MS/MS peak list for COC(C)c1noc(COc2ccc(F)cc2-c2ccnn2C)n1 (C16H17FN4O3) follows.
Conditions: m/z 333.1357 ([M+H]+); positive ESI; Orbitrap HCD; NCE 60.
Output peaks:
strong (>30%): 59.0490 [C3H7O+] 164.0507
medium (5-30%): 42.0338 69.0332 109.0447 [C7H6F+] 121.0444 133.0442 135.0479 136.0557 148.0556 149.0398 150.0715 178.0666 188.0504 [C11H7FNO+] 190.0538 [C10H7FN2O+] 205.0774 [C11H10FN2O+]
